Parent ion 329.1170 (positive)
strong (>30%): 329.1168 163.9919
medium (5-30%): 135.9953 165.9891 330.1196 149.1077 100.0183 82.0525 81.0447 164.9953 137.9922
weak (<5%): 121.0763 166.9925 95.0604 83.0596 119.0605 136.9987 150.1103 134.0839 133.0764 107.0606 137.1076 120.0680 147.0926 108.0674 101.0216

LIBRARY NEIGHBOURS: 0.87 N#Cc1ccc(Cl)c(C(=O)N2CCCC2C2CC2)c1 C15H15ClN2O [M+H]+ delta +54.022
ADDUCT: [M+H]+
FORMULA: C17H17ClN4O
FRAGMENTS: 163.9919 C8H3ClNO+; 149.1077 C9H13N2+; 135.9953 C7H3ClN+
RDBE: 11
SMILES: N#Cc1ccc(Cl)c(C(=O)N2CCC(Cc3ncc[nH]3)CC2)c1
INSTRUMENT: Bruker timsTOF Pro 2
COLLISION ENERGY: stepped 20/40/60 eV
CCS: 177.4
